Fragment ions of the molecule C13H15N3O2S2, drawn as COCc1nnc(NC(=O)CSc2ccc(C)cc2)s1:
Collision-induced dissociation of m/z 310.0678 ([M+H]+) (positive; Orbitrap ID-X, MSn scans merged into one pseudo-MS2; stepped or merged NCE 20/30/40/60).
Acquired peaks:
> 146.0382	1.00 [C4H8N3OS+]
> 114.0119	0.42 [C3H4N3S+]
> 59.9902	0.34 [CH2NS+]
> 45.0334	0.33 [C2H5O+]
> 58.9949	0.25 [C2H3S+]
> 43.0290	0.25
> 75.0010	0.25
> 137.0419	0.16 [C8H9S+]
> 310.0683	0.13 [C13H16N3O2S2+]
> 44.9793	0.13 [CHS+]
> 47.9902	0.07
> 250.0471	0.03 [C11H12N3S2+]
> 91.0540	0.02 [C7H7+]
> 278.0417	0.02 [C12H12N3OS2+]
> 65.0385	0.02
